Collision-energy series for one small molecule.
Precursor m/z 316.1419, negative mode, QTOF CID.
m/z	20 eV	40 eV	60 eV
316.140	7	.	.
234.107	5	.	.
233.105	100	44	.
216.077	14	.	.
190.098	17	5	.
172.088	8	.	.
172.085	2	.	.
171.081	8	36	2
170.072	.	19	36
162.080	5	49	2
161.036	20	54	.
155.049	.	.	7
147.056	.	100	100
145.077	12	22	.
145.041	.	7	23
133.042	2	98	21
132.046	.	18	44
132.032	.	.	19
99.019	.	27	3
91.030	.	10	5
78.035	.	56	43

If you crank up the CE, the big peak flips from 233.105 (C11H13N4O2-) to 147.056 (C8H7N2O-).
adduct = [M-H]-
fragments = 233.105 C11H13N4O2-, 216.077 C11H10N3O2-, 190.098 C10H12N3O-, 170.072 C10H8N3-, 147.056 C8H7N2O-, 145.077 C9H9N2-, 145.041 C8H5N2O-, 133.042 C7H5N2O-
formula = C15H19N5O3
smiles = C=CCNC(=O)NC(=O)Cn1nc(CC)c(CC)c(C#N)c1=O
